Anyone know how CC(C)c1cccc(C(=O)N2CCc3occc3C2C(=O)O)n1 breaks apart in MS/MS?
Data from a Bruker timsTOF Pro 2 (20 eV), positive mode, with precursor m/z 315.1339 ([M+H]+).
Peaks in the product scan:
large, over 30% at m/z 151.0397, 165.1030, 177.1028, 269.1298, 315.1348.
medium, 5 to 30% at m/z 107.0499, 120.0816, 122.0606, 148.0762, 271.1450, 297.1244.
small, up to 5% at m/z 105.0341, 123.0445, 166.0870, 279.1150.
